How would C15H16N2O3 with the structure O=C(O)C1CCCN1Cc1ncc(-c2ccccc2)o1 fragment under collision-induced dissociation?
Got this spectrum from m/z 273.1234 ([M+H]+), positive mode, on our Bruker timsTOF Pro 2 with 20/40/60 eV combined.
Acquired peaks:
70.0668 ... 3
77.0400 ... 14
100.0767 ... 13
103.0552 ... 83
105.0345 ... 13
128.0713 ... 16
158.0609 ... 100
227.1186 ... 5
273.1237 ... 6
